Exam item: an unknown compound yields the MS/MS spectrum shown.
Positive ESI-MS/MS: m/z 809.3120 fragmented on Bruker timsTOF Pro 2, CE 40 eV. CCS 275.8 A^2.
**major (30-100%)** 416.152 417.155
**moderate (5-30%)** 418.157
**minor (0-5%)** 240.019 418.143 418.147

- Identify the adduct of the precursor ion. [2M+Na]+
- Anyone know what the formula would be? C21H23N5OS
- Please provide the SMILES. O=C(NCc1nnc(-c2ccccc2)s1)N1CCCCCC1c1ccncc1
